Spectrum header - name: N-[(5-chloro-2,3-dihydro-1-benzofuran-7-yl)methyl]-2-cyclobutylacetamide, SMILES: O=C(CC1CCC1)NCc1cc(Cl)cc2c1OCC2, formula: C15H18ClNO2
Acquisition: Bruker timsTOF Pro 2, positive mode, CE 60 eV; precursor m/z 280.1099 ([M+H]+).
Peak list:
77.0393[650]
78.0467[132]
102.0471[114]
103.0550[999]
104.0627[441]
131.0497[103]
139.0318[747]
167.0270[213]
